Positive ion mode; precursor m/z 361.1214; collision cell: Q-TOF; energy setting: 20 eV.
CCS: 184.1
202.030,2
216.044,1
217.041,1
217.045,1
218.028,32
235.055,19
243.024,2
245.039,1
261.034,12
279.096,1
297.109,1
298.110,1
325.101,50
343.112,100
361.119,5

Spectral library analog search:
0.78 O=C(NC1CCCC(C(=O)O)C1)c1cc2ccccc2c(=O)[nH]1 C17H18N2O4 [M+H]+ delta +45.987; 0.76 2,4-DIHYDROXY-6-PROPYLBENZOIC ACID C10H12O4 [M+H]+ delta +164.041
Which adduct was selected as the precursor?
[M+H]+
What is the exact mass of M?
360.1144
Elemental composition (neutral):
C18H20N2O4S
Which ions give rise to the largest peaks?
343.112 C18H19N2O3S+, 325.101 C18H17N2O2S+, 261.034 C12H9N2O3S+, 235.055 C11H11N2O2S+, 218.028 C11H8NO2S+
Write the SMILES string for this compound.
s1cc(C(=O)O)nc1-c1cccc(CNC(=O)C2(O)CCCCC2)c1
